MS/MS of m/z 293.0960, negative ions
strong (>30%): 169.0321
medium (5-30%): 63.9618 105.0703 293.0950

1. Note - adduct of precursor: [M-H]-
2. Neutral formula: C14H18N2O3S
3. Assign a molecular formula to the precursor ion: C14H17N2O3S-
4. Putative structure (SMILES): Cc1ccc(S(=O)(=O)Nc2cc(C(C)C)on2)c(C)c1
5. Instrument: Orbitrap ID-X
6. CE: NCE 20/30/60 merged
